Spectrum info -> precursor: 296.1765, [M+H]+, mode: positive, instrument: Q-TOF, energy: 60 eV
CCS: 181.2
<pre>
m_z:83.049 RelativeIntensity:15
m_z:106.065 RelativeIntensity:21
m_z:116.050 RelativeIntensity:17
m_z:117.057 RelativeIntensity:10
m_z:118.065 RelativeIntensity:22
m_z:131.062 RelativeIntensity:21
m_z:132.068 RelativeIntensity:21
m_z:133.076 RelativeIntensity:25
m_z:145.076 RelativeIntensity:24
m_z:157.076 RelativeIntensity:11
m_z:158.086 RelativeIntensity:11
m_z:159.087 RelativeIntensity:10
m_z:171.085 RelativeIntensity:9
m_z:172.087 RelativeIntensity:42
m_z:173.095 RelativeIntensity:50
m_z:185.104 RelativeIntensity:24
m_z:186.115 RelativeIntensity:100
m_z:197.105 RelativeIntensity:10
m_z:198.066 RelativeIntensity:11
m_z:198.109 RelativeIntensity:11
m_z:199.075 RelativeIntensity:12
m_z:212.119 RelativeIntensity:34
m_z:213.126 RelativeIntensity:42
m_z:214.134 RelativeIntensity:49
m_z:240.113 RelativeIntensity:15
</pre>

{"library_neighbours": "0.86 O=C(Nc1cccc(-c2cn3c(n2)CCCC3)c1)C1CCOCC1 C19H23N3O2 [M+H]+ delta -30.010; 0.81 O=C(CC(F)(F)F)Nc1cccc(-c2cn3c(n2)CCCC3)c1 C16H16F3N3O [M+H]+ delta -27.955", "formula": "C18H21N3O", "precursor_ion": "C18H22N3O+", "smiles": "CC1CC1C(=O)Nc1cccc(-c2cn3c(n2)CCCC3)c1", "name": "N-(3-{5H,6H,7H,8H-imidazo[1,2-a]pyridin-2-yl}phenyl)-2-methylcyclopropane-1-carboxamide"}
